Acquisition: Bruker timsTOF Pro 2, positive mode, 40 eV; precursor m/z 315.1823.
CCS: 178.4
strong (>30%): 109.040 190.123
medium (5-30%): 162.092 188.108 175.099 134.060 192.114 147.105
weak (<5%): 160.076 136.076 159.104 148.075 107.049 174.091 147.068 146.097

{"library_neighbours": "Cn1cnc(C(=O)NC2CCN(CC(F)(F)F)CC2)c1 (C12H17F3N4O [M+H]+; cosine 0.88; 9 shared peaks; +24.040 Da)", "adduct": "[M+H]+", "formula": "C17H22N4O2", "precursor_ion": "C17H23N4O2+", "fragments": "190.123 C12H16NO+, 162.092 C10H12NO+, 109.040 C5H5N2O+", "rdbe": "9", "smiles": "COc1cccc(N2CCCC(NC(=O)c3cnn(C)c3)C2)c1"}
